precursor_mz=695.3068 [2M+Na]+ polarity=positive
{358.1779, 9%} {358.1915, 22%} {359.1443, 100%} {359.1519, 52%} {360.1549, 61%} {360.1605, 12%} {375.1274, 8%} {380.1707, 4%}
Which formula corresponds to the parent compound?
C19H20N4O2
What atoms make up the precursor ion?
C38H40N8NaO4+
Instrument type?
Bruker timsTOF Pro 2
Which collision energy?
20 eV
CCS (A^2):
254.5
